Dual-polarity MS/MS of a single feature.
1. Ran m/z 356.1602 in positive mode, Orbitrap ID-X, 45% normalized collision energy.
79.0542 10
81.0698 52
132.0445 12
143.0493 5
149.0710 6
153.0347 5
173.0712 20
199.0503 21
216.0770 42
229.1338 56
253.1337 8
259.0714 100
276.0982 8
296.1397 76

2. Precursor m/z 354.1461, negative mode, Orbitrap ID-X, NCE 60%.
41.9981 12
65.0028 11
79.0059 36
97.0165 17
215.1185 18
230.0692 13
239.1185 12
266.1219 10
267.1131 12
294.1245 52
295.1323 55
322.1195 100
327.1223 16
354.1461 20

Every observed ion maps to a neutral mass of 355.1529 from 356.1602 as [M+H]+, 355.1534 from 354.1461 as [M-H]-.
{"formula": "C19H21N3O4", "fragments": "from the [M-H]- precursor, 327.1223 C17H17N3O4-; 322.1195 C18H16N3O3-; 294.1245 C17H16N3O2-; 230.0692 C12H10N2O3-; 79.0059 C4HNO-", "smiles": "N1(C(=O)c2ccc(-n3[nH]c(CC(=O)OC)cc3=O)cc2)C2CCC1CC2"}
